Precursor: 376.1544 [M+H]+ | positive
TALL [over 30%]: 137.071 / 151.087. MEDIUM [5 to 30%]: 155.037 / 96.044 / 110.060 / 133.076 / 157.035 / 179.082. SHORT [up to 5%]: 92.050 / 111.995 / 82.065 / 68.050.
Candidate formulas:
C18H22ClN5O2 (+2.5 ppm), C17H22N5O3P (+2.9 ppm), C11H24F2N5O5P (-3.2 ppm), C16H18FN7O3 (+4.3 ppm), C13H23Cl2N9 (+4.7 ppm); 90 CHNOPSFCl formulas within 10 ppm
MolecularFormula:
C18H22ClN5O2
Deduce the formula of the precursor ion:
C18H23ClN5O2+
MS2 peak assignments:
179.082 C9H11N2O2+; 155.037 C7H8ClN2+; 151.087 C8H11N2O+; 137.071 C7H9N2O+; 133.076 C8H9N2+; 110.060 C6H8NO+; 96.044 C5H6NO+; 92.050 C6H6N+
Any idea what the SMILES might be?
Cc1nc(C)c(CCC(=O)N2CCN(c3ccc(Cl)cn3)CC2)c(=O)[nH]1
Which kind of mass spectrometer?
Bruker timsTOF Pro 2
Energy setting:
60 eV
Collision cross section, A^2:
188.4
